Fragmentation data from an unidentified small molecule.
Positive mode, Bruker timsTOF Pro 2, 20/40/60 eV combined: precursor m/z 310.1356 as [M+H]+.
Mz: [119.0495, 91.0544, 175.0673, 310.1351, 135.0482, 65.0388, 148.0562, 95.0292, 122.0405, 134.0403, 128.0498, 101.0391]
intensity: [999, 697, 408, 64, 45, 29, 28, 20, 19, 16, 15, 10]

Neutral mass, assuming [M+H]+: 310.1356 - 1.0073 = 309.1283 Da.
Taking C18H16FN3O from the 33 candidates at 10 ppm (+1.9 ppm error, RDBE 12).
What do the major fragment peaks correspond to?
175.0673 C10H8FN2+, loss of C8H9NO
119.0495 C8H7O+, loss of C10H10FN3
91.0544 C7H7+, loss of C11H10FN3O
Solution: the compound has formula C18H16FN3O and SMILES Cc1ccccc1C(=O)NCc1ccn(-c2ccccc2F)n1.
